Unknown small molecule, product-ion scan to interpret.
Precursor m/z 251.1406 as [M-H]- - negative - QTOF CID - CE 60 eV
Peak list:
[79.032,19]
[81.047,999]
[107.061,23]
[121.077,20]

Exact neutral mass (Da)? 252.1474. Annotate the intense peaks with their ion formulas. 81.047 C4H5N2-. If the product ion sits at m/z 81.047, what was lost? C9H14O3. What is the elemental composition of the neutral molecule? C13H20N2O3. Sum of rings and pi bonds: 5. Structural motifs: carboxylic acid; pyrazole. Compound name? 2-methyl-2-(4-methyl-1H-pyrazol-1-yl)-3-(oxan-4-yl)propanoic acid. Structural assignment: c1c(C)cnn1C(C)(CC1CCOCC1)C(=O)O.
